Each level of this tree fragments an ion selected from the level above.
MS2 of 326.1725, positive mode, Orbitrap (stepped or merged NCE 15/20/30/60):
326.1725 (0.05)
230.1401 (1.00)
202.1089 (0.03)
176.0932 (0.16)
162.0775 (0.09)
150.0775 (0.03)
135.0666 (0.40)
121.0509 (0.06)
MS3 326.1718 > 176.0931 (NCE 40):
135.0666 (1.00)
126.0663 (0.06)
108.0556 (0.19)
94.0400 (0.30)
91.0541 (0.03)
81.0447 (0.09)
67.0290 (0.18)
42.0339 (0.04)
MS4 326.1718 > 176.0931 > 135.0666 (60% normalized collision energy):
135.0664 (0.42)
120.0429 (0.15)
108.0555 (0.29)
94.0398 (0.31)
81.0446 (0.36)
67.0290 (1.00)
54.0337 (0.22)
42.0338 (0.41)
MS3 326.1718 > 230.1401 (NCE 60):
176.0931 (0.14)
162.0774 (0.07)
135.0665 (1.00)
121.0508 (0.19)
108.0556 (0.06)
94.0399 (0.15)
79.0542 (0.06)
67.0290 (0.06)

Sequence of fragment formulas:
C16H20N7O+ -(C8H10N2O)-> C8H10N5+ -(C2H3N)-> C6H7N4+
C16H20N7O+ -(C4H4N2O)-> C12H16N5+
Anyone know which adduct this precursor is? [M+H]+
Composition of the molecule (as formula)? C16H19N7O
Inferred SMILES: Cc1nnc2c(N3CCCC(COc4ncccn4)C3)nccn12
